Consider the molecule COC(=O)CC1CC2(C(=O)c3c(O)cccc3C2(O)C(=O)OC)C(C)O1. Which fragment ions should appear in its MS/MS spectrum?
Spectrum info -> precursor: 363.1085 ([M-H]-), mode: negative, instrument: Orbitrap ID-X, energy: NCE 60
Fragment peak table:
- 30-100%: 183.045 [C12H7O2-] 187.040 [C11H7O3-] 200.048 [C12H8O3-] 201.055 [C12H9O3-] 303.086 [C16H15O6-]
- 5-30%: 41.003 [C2HO-] 73.029 [C3H5O2-] 157.066 [C11H9O-] 171.045 [C11H7O2-] 173.024 [C10H5O3-] 173.061 [C11H9O2-] 174.032 [C10H6O3-] 185.061 [C12H9O2-] 186.032 [C11H6O3-] 199.040 [C12H7O3-] 209.024 [C13H5O3-] 211.040 [C13H7O3-] 227.034 [C13H7O4-] 229.050 [C13H9O4-] 259.060 [C14H11O5-]
